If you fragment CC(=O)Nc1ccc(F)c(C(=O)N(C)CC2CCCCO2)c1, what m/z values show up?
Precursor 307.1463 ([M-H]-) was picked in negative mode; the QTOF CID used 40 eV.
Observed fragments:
strong (>30%): 110.0416 [C6H5FN-] 167.0627 [C8H8FN2O-] 307.1477 [C16H20FN2O3-]
medium (5-30%): 265.1370 [C14H18FN2O2-] 152.0515 [C8H7FNO-] 90.0349 [C6H4N-] 187.0520 132.0455 [C8H6NO-]
CCS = 171.2
